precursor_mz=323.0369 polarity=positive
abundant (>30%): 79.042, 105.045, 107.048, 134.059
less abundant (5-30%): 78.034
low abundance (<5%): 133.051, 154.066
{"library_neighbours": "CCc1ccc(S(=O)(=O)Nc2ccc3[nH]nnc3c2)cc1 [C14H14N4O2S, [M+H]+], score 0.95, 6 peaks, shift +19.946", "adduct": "[M+H]+", "neutral_mass": "322.0291", "candidate_formulas": "C13H17Cl2O3P (+1.2 ppm), C13H11ClN4O2S (+1.6 ppm), C13H7F5O4 (+9.9 ppm); 105 CHNOPSFCl formulas within 10 ppm", "formula": "C13H11ClN4O2S", "smiles": "Cc1ccc(S(=O)(=O)Nc2ccc3[nH]nnc3c2)c(Cl)c1", "instrument": "Bruker timsTOF Pro 2", "collision_energy": "60 eV", "ccs": "174.8"}
